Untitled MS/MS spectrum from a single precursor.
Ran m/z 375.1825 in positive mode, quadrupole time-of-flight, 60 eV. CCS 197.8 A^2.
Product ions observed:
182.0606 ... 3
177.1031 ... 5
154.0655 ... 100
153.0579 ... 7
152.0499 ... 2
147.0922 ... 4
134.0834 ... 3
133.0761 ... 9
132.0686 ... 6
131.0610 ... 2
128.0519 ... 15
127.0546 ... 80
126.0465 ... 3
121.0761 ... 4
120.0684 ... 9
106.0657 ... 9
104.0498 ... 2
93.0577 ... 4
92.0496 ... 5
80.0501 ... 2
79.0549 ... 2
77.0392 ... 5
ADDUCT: [M+H]+
FORMULA: C22H22N4O2
NAME: N-{[6-(morpholin-4-yl)pyridin-2-yl]methyl}-5-phenylpyridine-3-carboxamide
SMILES: O=C(NCc1cccc(N2CCOCC2)n1)c1cncc(-c2ccccc2)c1
